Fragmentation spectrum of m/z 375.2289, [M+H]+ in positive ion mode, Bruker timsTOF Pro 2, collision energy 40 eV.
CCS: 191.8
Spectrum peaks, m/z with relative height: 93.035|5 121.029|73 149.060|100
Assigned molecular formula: C21H30N2O4. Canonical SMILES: CCOc1ccc(C(=O)N2CCC(NC(=O)CCC3CCOC3)CC2)cc1.
